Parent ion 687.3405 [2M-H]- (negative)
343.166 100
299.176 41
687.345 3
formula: C19H24N2O4
fragments: 343.166 C19H23N2O4-; 299.176 C18H23N2O2-
smiles: C1CCCCCN(CC(=O)NC2CC(C(=O)O)c3ccccc32)C1=O
instrument: Bruker timsTOF Pro 2
collision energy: 20 eV
ccs: 259.1
